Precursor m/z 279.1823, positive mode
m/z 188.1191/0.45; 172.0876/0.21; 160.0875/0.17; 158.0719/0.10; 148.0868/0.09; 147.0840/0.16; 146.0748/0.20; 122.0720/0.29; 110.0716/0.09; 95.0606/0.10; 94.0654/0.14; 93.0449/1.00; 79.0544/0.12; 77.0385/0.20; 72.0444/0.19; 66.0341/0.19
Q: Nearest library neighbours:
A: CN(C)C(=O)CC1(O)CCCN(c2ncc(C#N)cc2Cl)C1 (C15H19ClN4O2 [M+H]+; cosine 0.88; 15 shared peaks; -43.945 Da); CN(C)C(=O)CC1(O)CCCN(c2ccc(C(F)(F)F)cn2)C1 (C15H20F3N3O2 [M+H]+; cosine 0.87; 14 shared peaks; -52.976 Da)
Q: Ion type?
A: [M+H]+
Q: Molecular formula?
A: C14H22N4O2
Q: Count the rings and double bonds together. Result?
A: 6
Q: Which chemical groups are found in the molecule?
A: amide, alcohol, piperidine
Q: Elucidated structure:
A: Cc1nccnc1N1CCCC(O)(CC(=O)N(C)C)C1
Q: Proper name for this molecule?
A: 2-[3-hydroxy-1-(3-methylpyrazin-2-yl)piperidin-3-yl]-N,N-dimethylacetamide
Q: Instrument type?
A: Bruker timsTOF Pro 2
Q: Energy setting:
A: 60 eV
Q: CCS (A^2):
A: 160.8
